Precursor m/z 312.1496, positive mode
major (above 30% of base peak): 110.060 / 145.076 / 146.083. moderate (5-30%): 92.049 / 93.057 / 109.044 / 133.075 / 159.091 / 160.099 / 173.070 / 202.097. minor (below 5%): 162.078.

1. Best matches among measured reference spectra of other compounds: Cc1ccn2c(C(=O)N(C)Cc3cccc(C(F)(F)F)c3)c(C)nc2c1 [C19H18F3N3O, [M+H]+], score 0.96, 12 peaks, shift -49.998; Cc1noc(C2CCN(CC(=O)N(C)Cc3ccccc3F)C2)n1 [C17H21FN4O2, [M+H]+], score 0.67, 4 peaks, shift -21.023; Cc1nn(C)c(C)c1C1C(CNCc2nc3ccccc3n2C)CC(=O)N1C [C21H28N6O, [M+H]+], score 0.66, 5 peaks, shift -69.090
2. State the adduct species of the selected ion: [M+H]+
3. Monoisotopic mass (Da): 311.1434
4. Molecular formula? C18H18FN3O
5. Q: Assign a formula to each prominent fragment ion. 202.097 C11H12N3O+; 173.070 C10H9N2O+; 146.083 C9H10N2+; 145.076 C9H9N2+; 133.075 C8H9N2+; 109.044 C7H6F+
6. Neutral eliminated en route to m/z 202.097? C7H7F
7. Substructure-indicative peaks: 109.044 = fluorobenzyl
8. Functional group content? amide; benzene ring; pyridine; imidazole; aryl fluoride
9. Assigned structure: Cc1ccc2nc(C)c(C(=O)N(C)Cc3ccc(F)cc3)n2c1
10. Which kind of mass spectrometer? Orbitrap ID-X
11. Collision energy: 60% (normalized)
